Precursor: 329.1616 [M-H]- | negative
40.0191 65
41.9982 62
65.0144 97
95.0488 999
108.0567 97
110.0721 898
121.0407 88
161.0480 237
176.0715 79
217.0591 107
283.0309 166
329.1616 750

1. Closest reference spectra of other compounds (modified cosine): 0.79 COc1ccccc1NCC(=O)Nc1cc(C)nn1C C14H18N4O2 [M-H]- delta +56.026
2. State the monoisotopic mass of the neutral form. 330.1692
3. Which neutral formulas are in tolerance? C15H24F2N4S (-0.3 ppm), C14H26ClF3N2O (+0.9 ppm), C17H22N4O3 (-1.0 ppm), C10H28ClN6O2P (-3.4 ppm), C12H25F3N4OS (-3.8 ppm); 21 CHNOPSFCl formulas within 5 ppm
4. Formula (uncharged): C17H22N4O3
5. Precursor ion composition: C17H21N4O3-
6. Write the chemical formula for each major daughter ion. 110.0721 C5H8N3-, 95.0488 C4H5N3-, 65.0144 C3HN2-
7. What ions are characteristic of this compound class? 41.9982 = cyanate
8. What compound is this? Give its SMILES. COc1cc2c(cc1OC)CN(C(=O)Nc1cc(C)nn1C)CC2
9. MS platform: Orbitrap ID-X, MSn scans merged into one pseudo-MS2
10. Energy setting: NCE 20/30/40/60 merged
